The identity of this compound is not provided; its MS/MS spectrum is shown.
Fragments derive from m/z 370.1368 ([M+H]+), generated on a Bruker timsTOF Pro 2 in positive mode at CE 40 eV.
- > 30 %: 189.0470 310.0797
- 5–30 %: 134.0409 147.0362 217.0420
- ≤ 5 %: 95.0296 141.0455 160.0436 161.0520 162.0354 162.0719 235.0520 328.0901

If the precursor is [M+H]+, then M = 370.1368 - 1.0073 = 369.1295 Da.
96 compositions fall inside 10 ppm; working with C20H17F2N3O2 (+1.7 ppm; RDBE 13).
Assign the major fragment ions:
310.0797 C17H10F2N3O+, loss of C3H8O
217.0420 C11H6FN2O2+, loss of C9H12FN
Substructure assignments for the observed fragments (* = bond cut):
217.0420 *C(=O)c1nn(-c2ccc(F)cc2)ccc1=O
The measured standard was N,1-bis(4-fluorophenyl)-4-oxo-N-(propan-2-yl)-1,4-dihydropyridazine-3-carboxamide (C20H17F2N3O2), SMILES CC(C)N(C(=O)c1nn(-c2ccc(F)cc2)ccc1=O)c1ccc(F)cc1.
